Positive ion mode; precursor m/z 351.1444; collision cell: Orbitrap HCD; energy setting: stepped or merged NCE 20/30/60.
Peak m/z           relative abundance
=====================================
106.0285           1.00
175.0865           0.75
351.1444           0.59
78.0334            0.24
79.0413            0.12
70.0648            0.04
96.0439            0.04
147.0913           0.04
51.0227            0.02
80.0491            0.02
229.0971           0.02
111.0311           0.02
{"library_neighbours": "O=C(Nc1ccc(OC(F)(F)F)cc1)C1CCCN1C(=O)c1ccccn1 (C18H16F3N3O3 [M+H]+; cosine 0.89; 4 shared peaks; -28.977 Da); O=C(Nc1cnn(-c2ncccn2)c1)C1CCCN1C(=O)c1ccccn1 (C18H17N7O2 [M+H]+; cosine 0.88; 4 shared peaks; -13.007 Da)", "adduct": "[M+H]+", "neutral_mass": "350.1379", "formula": "C19H18N4O3", "fragments": "175.0865 C10H11N2O+; 106.0285 C6H4NO+; 79.0413 C5H5N+; 78.0334 C5H4N+; 70.0648 C4H8N+"}
